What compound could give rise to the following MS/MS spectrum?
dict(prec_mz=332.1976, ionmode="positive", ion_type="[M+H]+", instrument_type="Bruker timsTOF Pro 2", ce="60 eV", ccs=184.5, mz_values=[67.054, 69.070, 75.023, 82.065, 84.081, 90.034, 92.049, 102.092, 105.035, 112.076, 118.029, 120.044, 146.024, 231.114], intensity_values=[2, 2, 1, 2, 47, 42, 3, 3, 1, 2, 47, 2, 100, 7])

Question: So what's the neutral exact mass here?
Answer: 331.1896
Question: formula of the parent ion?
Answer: C18H26N3O3+
Question: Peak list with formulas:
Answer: 231.114 C13H15N2O2+, 146.024 C8H4NO2+, 118.029 C7H4NO+, 90.034 C6H4N+, 84.081 C5H10N+
Question: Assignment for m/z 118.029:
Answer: C7H4NO+
Question: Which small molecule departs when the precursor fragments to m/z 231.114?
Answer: C5H11NO
Question: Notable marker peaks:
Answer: 84.081 = tetrahydropyridinium (piperidine type)
Question: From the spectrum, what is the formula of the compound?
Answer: C18H25N3O3
Question: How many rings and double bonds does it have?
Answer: 8
Question: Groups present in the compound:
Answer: amide; alcohol; urea; benzene ring; piperidine
Question: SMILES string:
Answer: O=C(Nc1cccc(C(=O)N2CCCCC2)c1)N1CCCC(O)C1
